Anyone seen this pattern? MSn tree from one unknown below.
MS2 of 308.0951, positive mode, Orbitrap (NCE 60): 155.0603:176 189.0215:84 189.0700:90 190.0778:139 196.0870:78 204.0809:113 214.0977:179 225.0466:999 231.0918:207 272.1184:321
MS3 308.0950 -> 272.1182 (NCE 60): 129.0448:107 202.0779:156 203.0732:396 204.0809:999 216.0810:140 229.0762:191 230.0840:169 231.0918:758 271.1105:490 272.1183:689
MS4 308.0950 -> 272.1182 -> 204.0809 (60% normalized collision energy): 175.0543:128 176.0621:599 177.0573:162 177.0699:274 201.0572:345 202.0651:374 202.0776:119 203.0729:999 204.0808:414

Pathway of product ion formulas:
C18H15ClN3+ -(ClH)-> C18H14N3+
ADDUCT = [M+H]+
FORMULA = C18H14ClN3
SMILES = Cc1nnc2n1-c1ccccc1C(c1ccc(Cl)cc1)=CC2
